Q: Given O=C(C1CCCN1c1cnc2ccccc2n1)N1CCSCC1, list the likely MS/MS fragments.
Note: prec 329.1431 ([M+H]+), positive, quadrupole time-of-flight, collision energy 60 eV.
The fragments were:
large [above 30% of base peak] at m/z 102.034,129.045 [C8H5N2+],198.103 [C12H12N3+].
medium [5-30%] at m/z 131.061 [C8H7N2+],169.076 [C11H9N2+],170.074,171.090 [C11H11N2+],181.077 [C12H9N2+],183.080,196.087 [C12H10N3+].
small [below 5%] at m/z 70.065 [C4H8N+],143.061 [C9H7N2+],145.076,155.061 [C10H7N2+],156.067 [C10H8N2+],157.076 [C10H9N2+].
Ion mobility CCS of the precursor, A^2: 174.2
